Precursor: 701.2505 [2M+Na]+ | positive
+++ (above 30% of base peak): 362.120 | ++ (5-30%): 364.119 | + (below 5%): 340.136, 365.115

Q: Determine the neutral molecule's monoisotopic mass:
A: 339.1304
Q: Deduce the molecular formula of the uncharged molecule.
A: C17H22FNO3S
Q: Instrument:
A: Bruker timsTOF Pro 2
Q: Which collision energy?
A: 60 eV
Q: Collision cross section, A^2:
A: 267.1
